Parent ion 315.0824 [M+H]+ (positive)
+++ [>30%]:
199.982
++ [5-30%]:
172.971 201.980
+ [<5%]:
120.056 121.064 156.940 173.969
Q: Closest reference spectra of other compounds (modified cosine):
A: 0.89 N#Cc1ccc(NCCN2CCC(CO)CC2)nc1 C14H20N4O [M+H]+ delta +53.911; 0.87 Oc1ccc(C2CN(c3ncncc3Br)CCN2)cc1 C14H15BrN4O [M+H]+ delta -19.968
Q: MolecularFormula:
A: C12H19BrN4O
Q: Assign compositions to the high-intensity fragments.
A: 199.982 C6H7BrN3+
Q: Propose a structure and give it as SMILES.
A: COCCN(CCNc1ncncc1Br)C1CC1
Q: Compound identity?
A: 5-bromo-N-{2-[cyclopropyl(2-methoxyethyl)amino]ethyl}pyrimidin-4-amine
Q: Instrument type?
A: Bruker timsTOF Pro 2
Q: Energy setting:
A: 40 eV
